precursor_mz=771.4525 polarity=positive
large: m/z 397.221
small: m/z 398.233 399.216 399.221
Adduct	[2M+Na]+
Formula	C20H30N4O3
Fragments	397.221 C20H30N4NaO3+
Instrument	Bruker timsTOF Pro 2
Collision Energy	20 eV
Ccs	269.4
